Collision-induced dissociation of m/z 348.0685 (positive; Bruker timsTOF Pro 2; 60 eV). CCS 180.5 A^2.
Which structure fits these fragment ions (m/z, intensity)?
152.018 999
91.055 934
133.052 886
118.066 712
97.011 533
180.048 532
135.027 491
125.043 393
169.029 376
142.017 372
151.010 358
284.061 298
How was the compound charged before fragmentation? [M+H]+
If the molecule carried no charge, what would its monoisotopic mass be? 347.0608
Ion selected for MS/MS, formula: C15H15ClN5OS+
Assign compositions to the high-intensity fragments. 284.061 C13H10N5OS+, 142.017 C5H5ClN3+
Anyone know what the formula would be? C15H14ClN5OS
Annotation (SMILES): Cn1ncc(C=C(Cl)c2nc3sc4c(c3c(=O)[nH]2)CCCC4)n1
